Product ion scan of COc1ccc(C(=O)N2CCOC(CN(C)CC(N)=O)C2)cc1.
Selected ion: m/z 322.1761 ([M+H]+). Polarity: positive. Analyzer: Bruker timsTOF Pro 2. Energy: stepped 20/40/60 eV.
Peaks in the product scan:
INTERMEDIATE, 5–30 %: m/z 77.0390 [C6H5+],92.0261,107.0495 [C7H7O+],234.1131 [C13H16NO3+],277.1548 [C15H21N2O3+]
DOMINANT, > 30 %: m/z 135.0446 [C8H7O2+],322.1769 [C16H24N3O4+]
